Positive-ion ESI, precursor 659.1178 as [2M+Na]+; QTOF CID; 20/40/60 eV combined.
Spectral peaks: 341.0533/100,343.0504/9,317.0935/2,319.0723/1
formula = C16H12F2N2OS
precursor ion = C32H24F4N4NaO2S2+
